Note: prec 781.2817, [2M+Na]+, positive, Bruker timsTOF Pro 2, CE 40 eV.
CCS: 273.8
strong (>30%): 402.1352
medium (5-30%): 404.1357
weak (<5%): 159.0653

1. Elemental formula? C19H25NO5S
2. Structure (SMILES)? CCOc1cc(S(=O)(=O)Nc2ccccc2OCC)c(OCC)cc1C
